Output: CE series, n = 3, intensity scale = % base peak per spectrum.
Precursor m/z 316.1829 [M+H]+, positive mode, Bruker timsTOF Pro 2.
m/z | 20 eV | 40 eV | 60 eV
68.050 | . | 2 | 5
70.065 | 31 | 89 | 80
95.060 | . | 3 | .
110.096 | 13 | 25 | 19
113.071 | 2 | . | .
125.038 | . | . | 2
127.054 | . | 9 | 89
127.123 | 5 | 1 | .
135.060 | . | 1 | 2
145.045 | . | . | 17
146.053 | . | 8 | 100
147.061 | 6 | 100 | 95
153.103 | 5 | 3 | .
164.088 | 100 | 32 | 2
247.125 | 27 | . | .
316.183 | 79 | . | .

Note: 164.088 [C10H11FN+] is the top peak at low CE, replaced by 146.053 [C10H7F+] once the energy is high.
fragments: 247.125 C14H16FN2O+, 164.088 C10H11FN+, 147.061 C10H8F+, 146.053 C10H7F+, 145.045 C10H6F+, 127.054 C10H7+, 110.096 C7H12N+, 70.065 C4H8N+
formula: C18H22FN3O
smiles: O=C(NCC1CCN1C1CC1)NC1C2Cc3cc(F)ccc3C21
